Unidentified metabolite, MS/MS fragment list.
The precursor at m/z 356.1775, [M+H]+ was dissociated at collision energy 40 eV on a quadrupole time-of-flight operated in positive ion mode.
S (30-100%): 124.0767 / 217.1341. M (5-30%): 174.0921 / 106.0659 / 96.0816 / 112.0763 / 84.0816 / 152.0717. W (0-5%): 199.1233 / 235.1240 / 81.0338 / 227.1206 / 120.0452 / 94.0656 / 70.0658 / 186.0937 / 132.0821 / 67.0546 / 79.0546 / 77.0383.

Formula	C20H22FN3O2
Name	1-{[(4-fluorophenyl)carbamoyl]methyl}-N-phenylpiperidine-4-carboxamide
Smiles	O=C(CN1CCC(C(=O)Nc2ccccc2)CC1)Nc1ccc(F)cc1
